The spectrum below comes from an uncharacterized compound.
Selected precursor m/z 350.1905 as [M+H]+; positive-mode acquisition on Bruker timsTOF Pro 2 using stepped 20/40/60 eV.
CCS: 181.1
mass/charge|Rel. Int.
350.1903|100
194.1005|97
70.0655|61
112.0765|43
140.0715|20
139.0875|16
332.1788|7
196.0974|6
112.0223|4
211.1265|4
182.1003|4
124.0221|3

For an [M+H]+ ion, the uncharged species has mass 350.1905 - 1.0073 = 349.1832 Da.
Candidates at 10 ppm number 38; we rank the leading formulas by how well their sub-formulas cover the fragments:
C15H28FN3O3S -0.9 ppm, 100%
C16H32NO3PS -2.4 ppm, 100%
C15H25F2N3O4 +5.5 ppm, 100%
C11H24FN9OS +6.8 ppm, 100%
C18H27N3O2S +2.4 ppm, 98%
Fragment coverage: C18H27N3O2S equals C15H25F2N3O4. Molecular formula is C18H27N3O2S (+2.4 ppm, RDBE 7).
Fragment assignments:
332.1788 C18H26N3OS+, loss of water (H2O)
194.1005 C11H16NS+, loss of C7H12N2O2
140.0715 C7H10NO2+, loss of C11H18N2S
139.0875 C7H11N2O+, loss of C11H17NOS
112.0765 C6H10NO+, loss of C12H18N2OS
112.0223 C5H6NS+, loss of C13H22N2O2
70.0655 C4H8N+, loss of C14H20N2O2S; pyrrolinium (proline/pyrrolidine immonium)
Which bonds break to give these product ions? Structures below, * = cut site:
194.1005 *CCc1nc(C2CCCCC2)cs1
140.0715 *C(=O)C1CCCN1C(C)=O
139.0875 *CCNC(=O)C1CCCN1*
112.0765 *C1CCCN1C(C)=O
Our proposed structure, CC(=O)N1CCCC1C(=O)NCCc1nc(C2CCCCC2)cs1, matches the formula C18H27N3O2S.
Note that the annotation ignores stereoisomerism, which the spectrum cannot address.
